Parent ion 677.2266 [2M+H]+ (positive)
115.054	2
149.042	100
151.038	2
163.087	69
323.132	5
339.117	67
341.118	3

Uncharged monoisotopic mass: 338.1089. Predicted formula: C19H18N2O2S. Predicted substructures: amide, lactam, thioether, benzene ring. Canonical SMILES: O=C1NCCc2ccc(NC(=O)C3SCCc4ccccc43)cc21. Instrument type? Bruker timsTOF Pro 2. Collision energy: 40 eV. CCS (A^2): 252.5.
